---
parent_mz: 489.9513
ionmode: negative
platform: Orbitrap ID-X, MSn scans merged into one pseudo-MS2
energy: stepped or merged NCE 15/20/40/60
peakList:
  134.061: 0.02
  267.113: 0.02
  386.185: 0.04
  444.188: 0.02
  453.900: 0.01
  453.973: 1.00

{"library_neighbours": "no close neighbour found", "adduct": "[M+Cl]-", "formula": "C16H11Cl3F3N3O3", "neutral_losses": "ClH (hydrogen chloride) to 453.973", "class": "Organoheterocyclic compounds > Azoles > Pyrazoles", "smiles": "CCOC(=O)c1cnn(-c2ccc(NC(=O)C(Cl)=C(Cl)Cl)cc2)c1C(F)(F)F", "name": "Pyr3"}
